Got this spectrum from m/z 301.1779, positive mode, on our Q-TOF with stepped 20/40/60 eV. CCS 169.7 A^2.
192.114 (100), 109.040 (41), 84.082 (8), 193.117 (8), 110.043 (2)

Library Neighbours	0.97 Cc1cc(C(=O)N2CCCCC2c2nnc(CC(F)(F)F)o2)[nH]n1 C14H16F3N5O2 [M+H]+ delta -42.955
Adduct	[M+H]+
Candidate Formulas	C15H20N6O (+2.5 ppm), C13H25N4O2P (-3.0 ppm), C14H24N2O5 (+7.0 ppm), C12H26F2N2O2S (+7.7 ppm); 22 CHNOPSFCl formulas within 10 ppm
Formula	C15H20N6O
Fragments	192.114 C10H14N3O+, 109.040 C5H5N2O+, 84.082 C5H10N+
Groups	amide; pyrrolidine; pyrazole
Name	4-cyclopropyl-1-{[(2S)-1-(3-methyl-1H-pyrazole-5-carbonyl)pyrrolidin-2-yl]methyl}-1H-1,2,3-triazole
Smiles	C1(c2cn(CC3CCCN3C(=O)c3cc(C)n[nH]3)nn2)CC1
